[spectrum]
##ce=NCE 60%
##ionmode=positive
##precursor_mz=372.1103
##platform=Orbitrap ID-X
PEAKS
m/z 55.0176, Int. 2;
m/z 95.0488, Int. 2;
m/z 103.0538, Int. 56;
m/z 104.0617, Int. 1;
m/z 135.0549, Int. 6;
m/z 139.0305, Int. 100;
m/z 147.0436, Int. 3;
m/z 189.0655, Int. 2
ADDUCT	[M+H]+
FORMULA	C19H18ClN3O3
SMILES	O=C(CCC(=O)Nc1noc2ccccc12)NCCc1ccc(Cl)cc1
NAME	N-(1,2-BENZOXAZOL-3-YL)-N'-[2-(4-CHLOROPHENYL)ETHYL]BUTANEDIAMIDE
